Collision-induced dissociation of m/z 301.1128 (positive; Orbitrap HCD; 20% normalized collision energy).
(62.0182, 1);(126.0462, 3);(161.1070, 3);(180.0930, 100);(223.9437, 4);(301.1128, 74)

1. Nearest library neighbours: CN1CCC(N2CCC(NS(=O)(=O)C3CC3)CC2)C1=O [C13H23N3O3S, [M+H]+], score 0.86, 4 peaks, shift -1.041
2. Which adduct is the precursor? [M+H]+
3. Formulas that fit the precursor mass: C12H17FN4O2S (-0.3 ppm), C10H11F3N8 (-1.2 ppm), C13H21N2O2PS (-2.0 ppm), C16H22Cl2O (+2.5 ppm); 22 CHNOPSFCl formulas within 5 ppm
4. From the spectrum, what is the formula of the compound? C12H17FN4O2S
5. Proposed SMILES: O=S(=O)(NC1CCCN(c2ncc(F)cn2)C1)C1CC1
